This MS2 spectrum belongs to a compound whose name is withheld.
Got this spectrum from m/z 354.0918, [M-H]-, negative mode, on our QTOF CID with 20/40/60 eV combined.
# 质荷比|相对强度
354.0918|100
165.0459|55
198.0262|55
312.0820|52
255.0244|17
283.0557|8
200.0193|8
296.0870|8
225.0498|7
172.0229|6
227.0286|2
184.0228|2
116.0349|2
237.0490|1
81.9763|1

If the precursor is [M-H]-, then M = 354.0918 + 1.0073 = 355.0991 Da.
Taking C18H17N3O3S from the 92 candidates at 10 ppm (0.0 ppm error, RDBE 12).
Key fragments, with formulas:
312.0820 C16H14N3O2S-, loss of ketene (C2H2O)
296.0870 C16H14N3OS-, loss of C2H2O2
283.0557 C15H11N2O2S-, loss of C3H5NO
255.0244 C13H7N2O2S-, loss of C5H9NO
225.0498 C13H9N2S-, loss of C5H7NO3
200.0193 C11H6NOS-, loss of C7H10N2O2
198.0262 C11H6N2S-, loss of C7H10NO3
172.0229 C10H6NS-, loss of C8H10N2O3
Substructures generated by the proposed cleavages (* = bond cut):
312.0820 *N1CC(OCC(=O)Nc2sc(-c3ccccc3)cc2C#N)C1
255.0244 *OCC(=O)Nc1sc(-c2ccccc2)cc1C#N
200.0193 *C(=O)Nc1sc(-c2ccccc2)cc1*
198.0262 *Nc1sc(-c2ccccc2)cc1C#N
Correct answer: CC(=O)N1CC(OCC(=O)Nc2sc(-c3ccccc3)cc2C#N)C1 with formula C18H17N3O3S
